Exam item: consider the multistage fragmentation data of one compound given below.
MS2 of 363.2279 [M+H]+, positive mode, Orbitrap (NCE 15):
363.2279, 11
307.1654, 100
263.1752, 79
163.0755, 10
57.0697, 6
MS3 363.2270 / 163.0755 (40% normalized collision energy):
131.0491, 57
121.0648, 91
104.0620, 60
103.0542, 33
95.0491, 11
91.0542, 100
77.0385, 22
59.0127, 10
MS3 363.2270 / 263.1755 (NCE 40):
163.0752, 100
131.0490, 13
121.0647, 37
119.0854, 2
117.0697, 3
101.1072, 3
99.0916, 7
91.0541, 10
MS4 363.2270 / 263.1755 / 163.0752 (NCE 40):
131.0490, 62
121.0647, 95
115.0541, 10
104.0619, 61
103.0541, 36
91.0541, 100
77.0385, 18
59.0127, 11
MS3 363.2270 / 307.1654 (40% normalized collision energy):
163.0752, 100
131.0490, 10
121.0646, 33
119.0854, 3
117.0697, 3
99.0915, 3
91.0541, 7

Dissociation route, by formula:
C20H31N2O4+, minus C10H20N2O2 gives C10H11O2+
C20H31N2O4+, minus C5H8O2 gives C15H23N2O2+, minus C5H12N2 gives C10H11O2+
C20H31N2O4+, minus C4H8 gives C16H23N2O4+
1. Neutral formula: C20H30N2O4
2. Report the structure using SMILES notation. COC(=O)Cc1ccc(CN2CCN(C(=O)OC(C)(C)C)C(C)C2)cc1
